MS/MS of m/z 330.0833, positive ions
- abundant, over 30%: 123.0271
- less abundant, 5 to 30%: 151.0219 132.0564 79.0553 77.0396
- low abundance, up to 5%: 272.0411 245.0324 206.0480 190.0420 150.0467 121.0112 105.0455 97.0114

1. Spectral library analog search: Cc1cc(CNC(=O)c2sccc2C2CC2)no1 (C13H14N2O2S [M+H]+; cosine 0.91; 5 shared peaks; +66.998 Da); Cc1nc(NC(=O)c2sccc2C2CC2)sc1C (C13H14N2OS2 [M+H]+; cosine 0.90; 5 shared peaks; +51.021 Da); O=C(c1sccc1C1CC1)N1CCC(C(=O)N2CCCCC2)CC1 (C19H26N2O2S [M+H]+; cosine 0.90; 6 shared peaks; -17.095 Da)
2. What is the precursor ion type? [M+H]+
3. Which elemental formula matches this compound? C15H12FN5OS
4. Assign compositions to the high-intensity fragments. 206.0480 C8H5FN5O+; 151.0219 C8H7OS+
5. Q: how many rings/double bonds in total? 12
6. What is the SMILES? O=C(Nc1cc(-n2cnnn2)ccc1F)c1sccc1C1CC1
7. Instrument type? Bruker timsTOF Pro 2
8. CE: 40 eV
